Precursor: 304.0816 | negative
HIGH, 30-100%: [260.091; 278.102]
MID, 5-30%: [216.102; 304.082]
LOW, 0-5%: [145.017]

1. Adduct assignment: [M-H]-
2. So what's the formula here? C15H15NO6
3. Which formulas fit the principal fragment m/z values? 260.091 C14H14NO4-, 216.102 C13H14NO2-
4. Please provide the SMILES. CC(C)CC(C(=O)O)N1C(=O)c2ccc(C(=O)O)cc2C1=O
5. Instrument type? Orbitrap ID-X
6. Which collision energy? NCE 20%
